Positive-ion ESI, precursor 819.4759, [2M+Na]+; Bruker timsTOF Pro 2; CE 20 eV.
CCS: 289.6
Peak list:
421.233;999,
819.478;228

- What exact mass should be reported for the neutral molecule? 398.2430
- Write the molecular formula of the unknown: C21H30N6O2
- Formula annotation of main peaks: 421.233 C21H30N6NaO2+
